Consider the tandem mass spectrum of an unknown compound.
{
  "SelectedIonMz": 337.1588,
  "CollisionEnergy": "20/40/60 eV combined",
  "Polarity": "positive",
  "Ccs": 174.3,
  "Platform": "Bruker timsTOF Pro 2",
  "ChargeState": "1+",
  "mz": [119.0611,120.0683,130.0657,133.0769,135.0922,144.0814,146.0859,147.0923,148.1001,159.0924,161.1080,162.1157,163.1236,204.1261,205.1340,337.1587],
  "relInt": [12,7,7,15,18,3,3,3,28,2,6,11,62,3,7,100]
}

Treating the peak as [M+H]+ leaves a neutral of 337.1588 - 1.0073 = 336.1515 Da.
Neutral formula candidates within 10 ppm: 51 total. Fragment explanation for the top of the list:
C17H22ClFN4 -0.5 ppm, 100%
C15H18F2N6O +1.5 ppm, 100%
C17H24N2O3S +2.3 ppm, 100%
Fragments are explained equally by C17H24N2O3S and C17H22ClFN4; identified formula C17H24N2O3S (+2.3 ppm, RDBE 7).
Fragment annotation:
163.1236 C10H15N2+, loss of C7H10O3S
148.1001 C9H12N2+, loss of C8H13O3S
135.0922 C8H11N2+, loss of C9H14O3S
133.0769 C8H9N2+, loss of C9H16O3S
119.0611 C7H7N2+, loss of C10H18O3S
Confirmed: CN1CCCN(C(=O)CS(=O)(=O)C2CCCC2)c2ccccc21 (C17H24N2O3S).
